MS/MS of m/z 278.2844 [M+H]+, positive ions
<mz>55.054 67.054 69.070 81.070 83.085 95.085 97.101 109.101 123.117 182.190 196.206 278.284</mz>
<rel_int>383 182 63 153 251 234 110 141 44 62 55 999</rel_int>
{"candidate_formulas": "C19H35N (+0.6 ppm)", "formula": "C19H35N", "fragments": "109.101 C8H13+, 97.101 C7H13+, 95.085 C7H11+, 83.085 C6H11+, 81.070 C6H9+, 69.070 C5H9+, 67.054 C5H7+, 55.054 C4H7+", "name": "Perhexiline", "smiles": "C1CCC(C(CC2CCCCN2)C2CCCCC2)CC1", "instrument": "Orbitrap ID-X", "collision_energy": "NCE 20/45/60 merged"}
